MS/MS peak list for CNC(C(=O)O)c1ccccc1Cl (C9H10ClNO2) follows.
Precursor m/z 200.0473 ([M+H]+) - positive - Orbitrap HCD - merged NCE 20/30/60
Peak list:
BEGIN PEAKS
77.038	32
95.049	60
113.015	21
141.010	52
154.042	100
169.005	59
200.048	27
END PEAKS
